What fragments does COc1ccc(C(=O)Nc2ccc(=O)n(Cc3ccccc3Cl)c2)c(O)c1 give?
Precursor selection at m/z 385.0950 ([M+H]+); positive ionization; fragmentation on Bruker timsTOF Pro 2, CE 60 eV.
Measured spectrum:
89.039 14; 99.000 6; 125.016 100; 151.039 3
Collision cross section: 192.0
